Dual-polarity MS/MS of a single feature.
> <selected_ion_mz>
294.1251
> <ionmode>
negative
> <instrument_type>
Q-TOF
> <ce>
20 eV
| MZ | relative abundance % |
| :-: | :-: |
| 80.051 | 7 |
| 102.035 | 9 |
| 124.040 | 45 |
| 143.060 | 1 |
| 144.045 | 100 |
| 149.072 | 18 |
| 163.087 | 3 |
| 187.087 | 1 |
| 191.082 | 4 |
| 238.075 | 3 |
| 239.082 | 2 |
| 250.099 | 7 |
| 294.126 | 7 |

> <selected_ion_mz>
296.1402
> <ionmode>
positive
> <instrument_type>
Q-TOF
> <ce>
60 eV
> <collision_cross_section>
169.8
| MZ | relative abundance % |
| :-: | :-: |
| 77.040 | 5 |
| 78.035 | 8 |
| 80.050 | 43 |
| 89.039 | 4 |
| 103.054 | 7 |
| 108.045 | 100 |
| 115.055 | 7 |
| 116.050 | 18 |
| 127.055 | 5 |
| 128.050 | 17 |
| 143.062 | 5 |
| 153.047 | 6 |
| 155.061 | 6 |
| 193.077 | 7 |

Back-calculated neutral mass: 295.1324 from 294.1251 as [M-H]-, 295.1329 from 296.1402 as [M+H]+.
1. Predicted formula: C17H17N3O2
2. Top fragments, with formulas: from the [M-H]- precursor, 250.099 C15H12N3O-; 149.072 C8H9N2O-; 144.045 C9H6NO-; 102.035 C7H4N-; 80.051 C5H6N-
3. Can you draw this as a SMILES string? Cc1cc[nH]c1C(=O)N1CCOC(c2cccc(C#N)c2)C1
4. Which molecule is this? 3-[4-(3-methyl-1H-pyrrole-2-carbonyl)morpholin-2-yl]benzonitrile
